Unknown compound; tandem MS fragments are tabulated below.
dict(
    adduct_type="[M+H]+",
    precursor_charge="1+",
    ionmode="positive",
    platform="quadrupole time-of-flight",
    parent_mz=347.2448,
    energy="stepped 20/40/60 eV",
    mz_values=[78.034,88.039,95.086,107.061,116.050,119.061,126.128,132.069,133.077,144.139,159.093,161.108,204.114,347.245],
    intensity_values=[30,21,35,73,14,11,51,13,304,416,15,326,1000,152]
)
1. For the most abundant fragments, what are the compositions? 204.114 C11H14N3O+, 161.108 C10H13N2+, 144.139 C8H18NO+, 133.077 C8H9N2+, 126.128 C8H16N+, 107.061 C6H7N2+, 95.086 C7H11+, 78.034 C5H4N+
2. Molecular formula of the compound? C19H30N4O2
3. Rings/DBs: 7
4. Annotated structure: CN(CC1CCCCC1O)C(=O)NC1CCCN(c2ccccn2)C1
